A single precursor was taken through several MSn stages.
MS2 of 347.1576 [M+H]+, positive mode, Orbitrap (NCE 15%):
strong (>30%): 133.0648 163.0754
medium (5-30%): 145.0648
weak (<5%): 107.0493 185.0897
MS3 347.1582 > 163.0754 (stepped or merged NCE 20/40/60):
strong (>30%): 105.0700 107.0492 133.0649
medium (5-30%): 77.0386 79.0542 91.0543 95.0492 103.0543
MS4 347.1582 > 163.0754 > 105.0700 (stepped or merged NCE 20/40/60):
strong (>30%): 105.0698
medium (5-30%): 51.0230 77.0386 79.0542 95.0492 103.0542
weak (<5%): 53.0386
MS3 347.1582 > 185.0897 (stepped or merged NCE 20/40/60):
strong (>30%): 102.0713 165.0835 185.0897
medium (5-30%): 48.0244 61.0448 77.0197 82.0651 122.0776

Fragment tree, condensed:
C16H22F3N2O3+ -(C6H11F3N2O)-> C10H11O2+ -(C2H2O2)-> C8H9+
C16H22F3N2O3+ -(C10H10O2)-> C6H12F3N2O+
Question: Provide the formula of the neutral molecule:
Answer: C16H21F3N2O3
Question: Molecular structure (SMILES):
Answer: CC(C)C(NC(=O)NC1c2ccccc2OCC1CO)C(F)(F)F
